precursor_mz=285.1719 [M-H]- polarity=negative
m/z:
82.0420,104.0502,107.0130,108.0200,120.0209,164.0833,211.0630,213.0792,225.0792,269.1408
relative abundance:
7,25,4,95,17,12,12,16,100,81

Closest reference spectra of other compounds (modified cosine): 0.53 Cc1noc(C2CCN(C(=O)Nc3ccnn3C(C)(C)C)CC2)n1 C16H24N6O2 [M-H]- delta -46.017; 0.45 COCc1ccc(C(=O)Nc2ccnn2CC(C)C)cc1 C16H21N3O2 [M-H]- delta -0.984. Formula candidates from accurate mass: C16H22N4O (-0.6 ppm), C13H23FN4O2 (-4.6 ppm), C14H27N2O2P (-6.4 ppm), C15H27ClN2O (-7.0 ppm), C16H27FOS (+8.8 ppm); 12 CHNOPSFCl formulas within 10 ppm. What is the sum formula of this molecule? C16H22N4O. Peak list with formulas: 269.1408 C15H17N4O-; 108.0200 C4H2N3O-; 104.0502 C7H6N-. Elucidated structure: CC(C)Cn1nccc1NC(=O)c1cccc(N(C)C)c1. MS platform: Bruker timsTOF Pro 2. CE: 60 eV. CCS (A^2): 174.5.
